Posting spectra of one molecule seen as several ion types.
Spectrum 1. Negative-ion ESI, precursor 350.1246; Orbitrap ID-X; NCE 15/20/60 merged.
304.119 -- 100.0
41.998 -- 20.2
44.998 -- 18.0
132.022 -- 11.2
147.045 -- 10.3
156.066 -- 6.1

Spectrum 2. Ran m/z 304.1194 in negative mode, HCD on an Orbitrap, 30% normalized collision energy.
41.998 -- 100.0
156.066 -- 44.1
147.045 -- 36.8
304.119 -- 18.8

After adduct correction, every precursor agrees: 305.1264 from 350.1246 as [M+HCOO]-, 305.1267 from 304.1194 as [M-H]-.
1. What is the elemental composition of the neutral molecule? C16H19NO5
2. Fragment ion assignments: from the [M+HCOO]- precursor, 304.119 C16H18NO5-, 156.066 C7H10NO3-, 147.045 C9H7O2-, 132.022 C8H4O2-, 41.998 CNO-
3. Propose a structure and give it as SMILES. COc1cccc2cc(C(=O)NCC3(O)CCOCC3)oc12
